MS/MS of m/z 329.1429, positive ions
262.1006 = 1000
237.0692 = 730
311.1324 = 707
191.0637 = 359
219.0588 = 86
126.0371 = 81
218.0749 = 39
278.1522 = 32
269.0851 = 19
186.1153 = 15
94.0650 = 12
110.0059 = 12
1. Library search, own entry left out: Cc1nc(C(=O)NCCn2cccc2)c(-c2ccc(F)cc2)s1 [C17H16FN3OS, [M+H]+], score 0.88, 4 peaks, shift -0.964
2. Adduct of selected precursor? [M+H]+
3. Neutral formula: C17H20N4OS
4. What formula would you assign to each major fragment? 311.1324 C17H19N4S+; 262.1006 C13H16N3OS+; 219.0588 C11H11N2OS+; 191.0637 C10H11N2S+; 126.0371 C6H8NS+
5. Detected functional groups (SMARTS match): amide; thiazole
6. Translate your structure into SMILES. CC(C)c1sc(-n2cccc2)nc1C(=O)NCCn1cccc1
7. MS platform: Orbitrap ID-X
8. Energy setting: NCE 30
